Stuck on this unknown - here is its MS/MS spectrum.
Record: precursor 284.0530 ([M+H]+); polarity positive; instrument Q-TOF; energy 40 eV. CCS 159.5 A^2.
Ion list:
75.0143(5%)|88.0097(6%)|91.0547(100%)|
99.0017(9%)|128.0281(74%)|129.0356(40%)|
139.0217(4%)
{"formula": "C11H13N3O2S2", "smiles": "Cc1ccc(S(=O)(=O)N(C)c2nnc(C)s2)cc1"}
